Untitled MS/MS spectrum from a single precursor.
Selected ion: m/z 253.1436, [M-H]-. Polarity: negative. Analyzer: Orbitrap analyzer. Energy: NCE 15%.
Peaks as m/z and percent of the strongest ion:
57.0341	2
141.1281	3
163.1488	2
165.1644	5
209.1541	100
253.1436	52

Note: [M-H]- assumed; M = 253.1436 + 1.0073 = 254.1509 Da.
6 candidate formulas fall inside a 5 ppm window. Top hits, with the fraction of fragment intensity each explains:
C15H23FS +1.7 ppm, 6%
C12H24F2OS -2.8 ppm, 9%
C14H22O4 -3.7 ppm, 100%
Since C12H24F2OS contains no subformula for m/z 209.1541, and C14H22O4 yields C13H21O2-, the latter is preferred.
Record: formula C14H22O4; mass accuracy -3.7 ppm; RDBE 4; chosen by fragment support.
Main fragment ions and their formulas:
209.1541 C13H21O2-, loss of carbon dioxide (CO2)
165.1644 C12H21-, loss of C2O4
Annotation: C=C1C(=O)OC(CCCCCCCC)C1C(=O)O, C14H22O4
Chemical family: Lactones / Gamma butyrolactones
